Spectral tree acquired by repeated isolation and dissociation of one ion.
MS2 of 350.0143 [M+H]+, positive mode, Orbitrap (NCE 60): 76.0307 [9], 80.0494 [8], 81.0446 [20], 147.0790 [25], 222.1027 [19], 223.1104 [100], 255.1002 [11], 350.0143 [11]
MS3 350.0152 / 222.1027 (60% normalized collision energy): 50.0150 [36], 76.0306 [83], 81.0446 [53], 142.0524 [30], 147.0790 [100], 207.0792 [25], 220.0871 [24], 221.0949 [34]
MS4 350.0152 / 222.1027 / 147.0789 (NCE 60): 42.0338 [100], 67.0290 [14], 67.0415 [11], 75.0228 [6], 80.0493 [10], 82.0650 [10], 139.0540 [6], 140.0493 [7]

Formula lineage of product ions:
C14H13IN3+, minus HI gives C14H12N3+, minus C6H3 gives C8H9N3+
Question: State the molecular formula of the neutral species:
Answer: C14H12IN3
Question: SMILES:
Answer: Cc1cc(C)n2nc(-c3ccc(I)cc3)cc2n1
